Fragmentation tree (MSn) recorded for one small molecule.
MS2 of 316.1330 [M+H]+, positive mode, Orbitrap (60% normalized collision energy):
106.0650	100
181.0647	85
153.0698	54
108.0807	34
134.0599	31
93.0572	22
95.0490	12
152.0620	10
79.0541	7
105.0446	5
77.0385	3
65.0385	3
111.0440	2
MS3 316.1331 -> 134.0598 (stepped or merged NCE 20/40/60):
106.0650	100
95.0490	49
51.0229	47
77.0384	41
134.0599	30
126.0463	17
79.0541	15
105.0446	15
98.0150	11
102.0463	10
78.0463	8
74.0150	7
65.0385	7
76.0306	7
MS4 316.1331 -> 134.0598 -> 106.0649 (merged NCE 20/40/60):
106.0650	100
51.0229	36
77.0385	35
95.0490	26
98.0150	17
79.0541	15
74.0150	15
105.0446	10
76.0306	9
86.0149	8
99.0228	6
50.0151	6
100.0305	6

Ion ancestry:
C21H18NO2+ -(C13H10O)-> C8H8NO+ -(CO)-> C7H8N+
1. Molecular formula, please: C21H17NO2
2. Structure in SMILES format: c1cc2ccccc2c2c(CC(=O)N(C)c3ccccc3)coc12
